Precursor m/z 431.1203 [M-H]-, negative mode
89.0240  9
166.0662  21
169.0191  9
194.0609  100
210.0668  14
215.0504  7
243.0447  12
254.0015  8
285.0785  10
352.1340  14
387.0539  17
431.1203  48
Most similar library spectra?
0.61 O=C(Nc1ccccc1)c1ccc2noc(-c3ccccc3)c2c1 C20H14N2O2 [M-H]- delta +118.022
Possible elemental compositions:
C22H25ClN2O3S (+0.3 ppm), C21H17FN8S (-1.2 ppm), C19H26ClFN2O4S (-2.3 ppm); 124 CHNOPSFCl formulas within 5 ppm
What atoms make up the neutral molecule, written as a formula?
C22H25ClN2O3S
MS2 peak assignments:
352.1340 C21H21ClN2O-, 166.0662 C12H8N-
Neutral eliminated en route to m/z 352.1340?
CH3O2S
Which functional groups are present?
amide; aniline nitrogen; sulfonamide; benzene ring; aryl chloride
Resolved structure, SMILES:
C(=O)(NC1CC2CCC1C2)c1ccc(N(Cc2ccccc2Cl)S(C)(=O)=O)cc1
MS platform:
Orbitrap ID-X, MSn scans merged into one pseudo-MS2
Collision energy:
stepped or merged NCE 20/40/45/60
